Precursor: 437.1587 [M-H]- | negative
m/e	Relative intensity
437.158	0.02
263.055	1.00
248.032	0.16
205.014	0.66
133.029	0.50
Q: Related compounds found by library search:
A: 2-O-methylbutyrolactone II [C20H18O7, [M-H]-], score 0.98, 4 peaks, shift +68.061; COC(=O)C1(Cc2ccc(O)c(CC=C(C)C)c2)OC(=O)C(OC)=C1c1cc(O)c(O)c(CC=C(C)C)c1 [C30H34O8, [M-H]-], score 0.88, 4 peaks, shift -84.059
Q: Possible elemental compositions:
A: C25H26O7 (-4.3 ppm), C23H29Cl2FN2O (+4.3 ppm), C21H31ClN4S2 (-4.3 ppm); 110 CHNOPSFCl formulas within 5 ppm
Q: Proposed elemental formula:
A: C25H26O7
Q: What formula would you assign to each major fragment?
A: 263.055 C13H11O6-, 248.032 C12H8O6-, 133.029 C8H5O2-
Q: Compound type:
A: Lipids and lipid-like molecules > Fatty Acyls > Fatty acid esters
Q: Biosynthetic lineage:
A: Shikimates and Phenylpropanoids / Lignans
Q: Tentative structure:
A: COC(=O)C1(Cc2ccc(O)c(CC=C(C)C)c2)OC(=O)C(OC)=C1c1ccc(O)cc1
Q: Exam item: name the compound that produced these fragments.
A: 2-O-methylbutyrolactone I
Q: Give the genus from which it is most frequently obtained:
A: Aspergillus
Q: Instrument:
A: Orbitrap ID-X
Q: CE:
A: stepped or merged NCE 15/20/60
